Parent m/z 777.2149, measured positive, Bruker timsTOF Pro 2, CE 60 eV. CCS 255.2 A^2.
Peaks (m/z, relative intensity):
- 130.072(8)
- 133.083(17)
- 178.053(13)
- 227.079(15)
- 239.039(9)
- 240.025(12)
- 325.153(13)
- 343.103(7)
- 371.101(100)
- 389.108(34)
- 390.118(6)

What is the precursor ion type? [2M+H]+. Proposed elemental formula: C20H15F3N2O3. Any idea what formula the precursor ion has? C40H31F6N4O6+. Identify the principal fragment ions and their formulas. 227.079 C11H10F3N2+. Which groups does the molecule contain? amide; alcohol; benzene ring; trifluoromethyl. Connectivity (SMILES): c1(-c2ccccc2C(F)(F)F)cc(C(=O)N2CC(CO)c3ccccc32)no1.
